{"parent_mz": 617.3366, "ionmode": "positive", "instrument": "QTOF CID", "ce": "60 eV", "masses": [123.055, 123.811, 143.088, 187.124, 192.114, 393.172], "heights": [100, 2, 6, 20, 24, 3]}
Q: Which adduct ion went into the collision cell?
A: [2M+H]+
Q: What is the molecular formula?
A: C18H20N4O
Q: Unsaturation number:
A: 11
Q: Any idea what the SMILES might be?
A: Cc1[nH]nc(C(=O)N2CCCC2C(C#N)c2ccccc2)c1C
Q: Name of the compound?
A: 2-[1-(4,5-dimethyl-1H-pyrazole-3-carbonyl)pyrrolidin-2-yl]-2-phenylacetonitrile
